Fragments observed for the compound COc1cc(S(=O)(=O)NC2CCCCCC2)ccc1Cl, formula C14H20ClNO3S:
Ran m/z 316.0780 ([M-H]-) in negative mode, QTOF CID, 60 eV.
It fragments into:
63.964  10 <O2S->; 125.988  100 <C6H3ClO->; 140.998  4; 141.981  15; 153.011  21; 153.015  11; 189.951  4
Ion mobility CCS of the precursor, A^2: 174.4
